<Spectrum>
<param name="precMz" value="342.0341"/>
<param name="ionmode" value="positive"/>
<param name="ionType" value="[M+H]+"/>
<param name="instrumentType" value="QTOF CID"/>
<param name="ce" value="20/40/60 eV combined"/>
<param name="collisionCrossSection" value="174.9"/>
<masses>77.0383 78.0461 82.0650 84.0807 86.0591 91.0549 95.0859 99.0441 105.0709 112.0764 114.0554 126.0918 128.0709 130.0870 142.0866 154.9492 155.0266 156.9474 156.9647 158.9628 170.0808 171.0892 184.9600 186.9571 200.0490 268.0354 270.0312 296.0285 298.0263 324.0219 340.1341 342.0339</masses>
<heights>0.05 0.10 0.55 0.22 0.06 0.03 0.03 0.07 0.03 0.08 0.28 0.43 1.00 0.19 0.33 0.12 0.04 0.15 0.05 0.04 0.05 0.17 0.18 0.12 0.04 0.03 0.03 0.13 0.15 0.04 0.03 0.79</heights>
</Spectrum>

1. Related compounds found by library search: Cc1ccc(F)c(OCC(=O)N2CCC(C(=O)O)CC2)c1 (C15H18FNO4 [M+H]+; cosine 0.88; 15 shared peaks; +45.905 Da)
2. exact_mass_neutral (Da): 341.0263
3. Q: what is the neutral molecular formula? C14H16BrNO4
4. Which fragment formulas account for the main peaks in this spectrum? 184.9600 C7H6BrO+, 142.0866 C7H12NO2+, 130.0870 C6H12NO2+, 128.0709 C6H10NO2+, 126.0918 C7H12NO+, 114.0554 C5H8NO2+, 84.0807 C5H10N+, 82.0650 C5H8N+
5. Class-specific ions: 84.0807 = tetrahydropyridinium (piperidine type)
6. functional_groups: carboxylic acid; amide; benzene ring; piperidine; aryl bromide
7. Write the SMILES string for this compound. O=C(O)C1CCN(C(=O)COc2ccc(Br)cc2)CC1
